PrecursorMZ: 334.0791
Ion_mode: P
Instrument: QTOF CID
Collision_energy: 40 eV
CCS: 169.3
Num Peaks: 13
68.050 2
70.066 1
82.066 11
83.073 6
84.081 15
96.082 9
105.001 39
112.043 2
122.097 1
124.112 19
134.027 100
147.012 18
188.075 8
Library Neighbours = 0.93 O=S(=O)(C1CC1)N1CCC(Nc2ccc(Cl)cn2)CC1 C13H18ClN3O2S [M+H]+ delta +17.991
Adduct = [M+H]+
Formula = C13H17ClFN3O2S
Fragments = 147.012 C5H5ClFN2+, 134.027 C4H8NO2S+, 105.001 C3H5O2S+
Smiles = O=S(=O)(C1CC1)N1CCC(Nc2ncc(Cl)cc2F)CC1
